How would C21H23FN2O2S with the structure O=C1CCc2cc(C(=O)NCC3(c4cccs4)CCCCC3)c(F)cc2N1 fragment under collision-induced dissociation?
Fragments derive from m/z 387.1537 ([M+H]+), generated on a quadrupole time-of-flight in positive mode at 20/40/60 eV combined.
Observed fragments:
97.0111 ... 9 (C5H5S+); 136.0563 ... 6 (C8H7FN+); 150.0355 ... 3 (C8H5FNO+); 164.0513 ... 7 (C9H7FNO+); 179.0896 ... 2; 192.0464 ... 100 (C10H7FNO2+); 209.0728 ... 9 (C10H10FN2O2+); 303.1513 ... 3 (C17H20FN2O2+); 387.1544 ... 17 (C21H24FN2O2S+)
